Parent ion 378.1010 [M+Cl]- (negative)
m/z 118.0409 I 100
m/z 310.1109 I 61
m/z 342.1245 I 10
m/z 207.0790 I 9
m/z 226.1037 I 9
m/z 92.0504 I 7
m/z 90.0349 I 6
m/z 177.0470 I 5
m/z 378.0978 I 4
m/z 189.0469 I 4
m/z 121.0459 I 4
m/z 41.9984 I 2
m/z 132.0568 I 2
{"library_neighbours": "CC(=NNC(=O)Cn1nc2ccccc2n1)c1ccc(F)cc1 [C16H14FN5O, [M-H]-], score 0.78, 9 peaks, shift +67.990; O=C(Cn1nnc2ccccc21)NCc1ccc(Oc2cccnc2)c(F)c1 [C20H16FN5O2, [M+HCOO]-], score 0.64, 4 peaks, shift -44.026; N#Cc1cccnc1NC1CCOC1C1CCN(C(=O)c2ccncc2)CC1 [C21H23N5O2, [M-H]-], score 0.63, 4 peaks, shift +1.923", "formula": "C21H17N3O2", "precursor_ion": "C21H17ClN3O2-", "fragments": "342.1245 C21H16N3O2-, 92.0504 C6H6N-, 90.0349 C6H4N-", "smiles": "c1cc(NCc2ccc3c(c2)OCO3)cc(-c2nc3ccccc3[nH]2)c1", "instrument": "Orbitrap ID-X, MSn scans merged into one pseudo-MS2", "collision_energy": "merged NCE 15/20/40/60"}
